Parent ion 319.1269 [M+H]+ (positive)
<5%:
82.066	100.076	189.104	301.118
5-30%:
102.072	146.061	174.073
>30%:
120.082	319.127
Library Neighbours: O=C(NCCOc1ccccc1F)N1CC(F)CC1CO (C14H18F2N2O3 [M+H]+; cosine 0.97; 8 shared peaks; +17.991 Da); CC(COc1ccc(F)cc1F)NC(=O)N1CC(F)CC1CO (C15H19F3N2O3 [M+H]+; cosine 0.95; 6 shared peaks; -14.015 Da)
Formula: C14H17F3N2O3
Precursor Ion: C14H18F3N2O3+
Fragments: 174.073 C8H10F2NO+, 146.061 C6H9FNO2+, 120.082 C5H11FNO+, 102.072 C5H9FN+
Smiles: O=C(NCCOc1ccc(F)cc1F)N1CC(F)CC1CO
Instrument: Bruker timsTOF Pro 2
Collision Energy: 20 eV
Ccs: 168.1
